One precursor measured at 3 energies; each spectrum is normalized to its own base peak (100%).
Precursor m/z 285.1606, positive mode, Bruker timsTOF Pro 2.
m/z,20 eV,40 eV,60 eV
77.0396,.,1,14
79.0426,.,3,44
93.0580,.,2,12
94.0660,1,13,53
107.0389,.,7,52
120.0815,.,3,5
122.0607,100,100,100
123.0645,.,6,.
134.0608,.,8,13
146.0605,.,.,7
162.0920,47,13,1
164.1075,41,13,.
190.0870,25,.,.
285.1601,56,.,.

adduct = [M+H]+
formula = C17H20N2O2
smiles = CCc1[nH]ccc1C(=O)N1CC(C)Oc2cc(C)ccc21
